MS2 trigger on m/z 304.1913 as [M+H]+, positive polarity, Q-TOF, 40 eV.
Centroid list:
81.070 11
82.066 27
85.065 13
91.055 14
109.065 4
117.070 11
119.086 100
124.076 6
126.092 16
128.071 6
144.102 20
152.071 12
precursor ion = C18H26NO3+
fragments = 152.071 C8H10NO2+, 144.102 C7H14NO2+, 126.092 C7H12NO+, 119.086 C9H11+, 117.070 C9H9+, 91.055 C7H7+, 85.065 C5H9O+, 82.066 C5H8N+
diagnostic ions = 91.055 = benzyl/tropylium
formula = C18H25NO3
groups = carboxylic acid; amide; benzene ring; piperidine
name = 2-{1-[3-(2-methylphenyl)butanoyl]piperidin-4-yl}acetic acid
smiles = O=C(CC(C)c1ccccc1C)N1CCC(CC(=O)O)CC1
